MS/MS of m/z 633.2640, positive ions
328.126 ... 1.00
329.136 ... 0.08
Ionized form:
[2M+Na]+
Neutral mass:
305.1376
Formula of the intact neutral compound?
C15H19N3O4
Which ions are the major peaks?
328.126 C15H19N3NaO4+
Instrument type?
Bruker timsTOF Pro 2
Which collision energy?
20 eV
CCS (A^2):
232.4
